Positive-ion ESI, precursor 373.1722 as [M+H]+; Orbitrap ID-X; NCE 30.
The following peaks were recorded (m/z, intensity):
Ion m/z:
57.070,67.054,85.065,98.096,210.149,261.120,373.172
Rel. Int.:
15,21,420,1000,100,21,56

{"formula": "C18H23F3N2O3", "smiles": "O=C(C1CCCCO1)N1CCC(COc2cccc(C(F)(F)F)n2)CC1"}
